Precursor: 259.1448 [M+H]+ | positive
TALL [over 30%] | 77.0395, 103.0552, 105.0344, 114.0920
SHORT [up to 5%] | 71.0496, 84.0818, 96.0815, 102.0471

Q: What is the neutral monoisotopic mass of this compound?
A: 258.1368
Q: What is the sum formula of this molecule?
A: C15H18N2O2
Q: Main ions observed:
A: 114.0920 C6H12NO+; 96.0815 C6H10N+; 77.0395 C6H5+
Q: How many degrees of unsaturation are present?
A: 8
Q: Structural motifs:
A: alcohol; tertiary amine; benzene ring; piperidine
Q: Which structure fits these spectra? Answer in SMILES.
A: OC1CCN(Cc2ncc(-c3ccccc3)o2)CC1
Q: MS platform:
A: Bruker timsTOF Pro 2
Q: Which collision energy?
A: 60 eV
Q: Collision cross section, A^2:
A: 164.5
